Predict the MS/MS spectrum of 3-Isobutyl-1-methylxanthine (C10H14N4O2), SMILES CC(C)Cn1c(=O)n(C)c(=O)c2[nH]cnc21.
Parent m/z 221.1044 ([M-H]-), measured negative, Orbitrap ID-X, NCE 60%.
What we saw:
41.9982	62
66.0094	46
79.0173	122
92.0252	55
107.0123	197
108.0201	189
109.0279	295
120.0202	67
121.0280	117
134.0360	49
135.0074	692
135.0311	545
136.0390	122
149.0469	56
164.0340	999
165.0417	108
